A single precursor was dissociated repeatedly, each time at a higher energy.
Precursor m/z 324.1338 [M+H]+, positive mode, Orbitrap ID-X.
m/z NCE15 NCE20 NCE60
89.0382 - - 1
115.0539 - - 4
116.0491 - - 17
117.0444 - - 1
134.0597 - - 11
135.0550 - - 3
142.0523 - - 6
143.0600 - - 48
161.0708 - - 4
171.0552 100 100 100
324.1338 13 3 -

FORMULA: C18H17N3O3
SMILES: COc1ccc(NC(=O)c2ccc(-n3cccn3)cc2)c(OC)c1
